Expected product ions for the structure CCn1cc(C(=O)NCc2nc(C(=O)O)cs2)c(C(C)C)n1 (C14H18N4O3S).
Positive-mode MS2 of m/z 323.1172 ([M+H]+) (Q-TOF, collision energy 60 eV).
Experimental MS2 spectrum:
strong (>30%): 69.0449 81.0451 92.0496 95.0241 109.0400 109.0765 119.0606 121.0403 123.0557 123.0922 135.0561 137.0718 149.0716 162.0665 163.0844 166.0991
CCS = 174.9
